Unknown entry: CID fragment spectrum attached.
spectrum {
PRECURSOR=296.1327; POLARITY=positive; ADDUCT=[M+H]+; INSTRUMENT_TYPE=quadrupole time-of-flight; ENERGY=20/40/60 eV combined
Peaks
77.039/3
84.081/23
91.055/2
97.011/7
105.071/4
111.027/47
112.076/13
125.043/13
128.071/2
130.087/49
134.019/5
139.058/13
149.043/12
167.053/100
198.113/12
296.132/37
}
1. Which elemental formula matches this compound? C15H21NO3S
2. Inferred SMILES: s1c(C)ccc1CCCC(=O)N1CCC(C)(C(=O)O)C1
